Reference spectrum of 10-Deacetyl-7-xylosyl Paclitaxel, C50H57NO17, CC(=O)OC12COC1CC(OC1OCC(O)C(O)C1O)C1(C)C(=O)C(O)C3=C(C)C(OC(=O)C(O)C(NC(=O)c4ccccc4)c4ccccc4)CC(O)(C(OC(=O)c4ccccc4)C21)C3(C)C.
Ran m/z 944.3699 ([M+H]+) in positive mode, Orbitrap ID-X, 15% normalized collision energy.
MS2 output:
strong (>30%): 286.1076 [C16H16NO4+]
medium (5-30%): 105.0331 [C7H5O+] 122.0596 [C7H8NO+] 327.1594
weak (<5%): 240.1019 [C15H14NO2+] 268.0970 [C16H14NO3+] 309.1491 345.1698 509.2177
